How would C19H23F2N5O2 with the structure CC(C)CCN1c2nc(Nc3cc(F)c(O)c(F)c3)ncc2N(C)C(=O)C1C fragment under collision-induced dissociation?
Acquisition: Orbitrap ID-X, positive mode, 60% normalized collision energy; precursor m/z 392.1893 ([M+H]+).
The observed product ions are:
mz = np.array([322.112,321.104,320.096,307.088,306.080,294.117,278.086,264.069])
i = np.array([1.00,0.12,0.10,0.24,0.12,0.20,0.14,0.14])
